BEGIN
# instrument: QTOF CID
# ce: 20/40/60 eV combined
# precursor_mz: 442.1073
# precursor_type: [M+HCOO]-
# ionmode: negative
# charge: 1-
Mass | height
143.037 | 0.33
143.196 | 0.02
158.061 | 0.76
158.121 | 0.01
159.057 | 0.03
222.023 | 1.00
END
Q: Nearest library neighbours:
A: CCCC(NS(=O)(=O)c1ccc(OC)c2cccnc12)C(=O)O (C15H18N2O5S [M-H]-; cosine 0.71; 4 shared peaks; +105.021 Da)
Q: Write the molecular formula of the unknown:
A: C20H19N3O4S
Q: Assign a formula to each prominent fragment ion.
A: 222.023 C10H8NO3S-, 159.057 C9H7N2O-, 158.061 C10H8NO-
Q: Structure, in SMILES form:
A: O=C1NCCN(S(=O)(=O)c2ccc(OC)c3ncccc23)C1c1ccccc1
